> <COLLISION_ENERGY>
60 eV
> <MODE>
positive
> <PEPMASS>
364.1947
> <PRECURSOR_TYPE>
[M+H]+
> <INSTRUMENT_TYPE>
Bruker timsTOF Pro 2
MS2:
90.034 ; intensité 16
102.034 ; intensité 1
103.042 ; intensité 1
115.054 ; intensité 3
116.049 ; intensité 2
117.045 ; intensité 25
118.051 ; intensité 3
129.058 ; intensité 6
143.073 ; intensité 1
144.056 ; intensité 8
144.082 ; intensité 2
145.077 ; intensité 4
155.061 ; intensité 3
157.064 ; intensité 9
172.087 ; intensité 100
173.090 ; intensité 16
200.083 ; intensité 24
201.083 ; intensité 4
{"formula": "C18H23F2N5O", "smiles": "FC(F)CN1CCCN(C(=O)c2ccc(-c3n[nH]c(CC)n3)cc2)CC1", "name": "1-(2,2-difluoroethyl)-4-[4-(5-ethyl-1H-1,2,4-triazol-3-yl)benzoyl]-1,4-diazepane"}
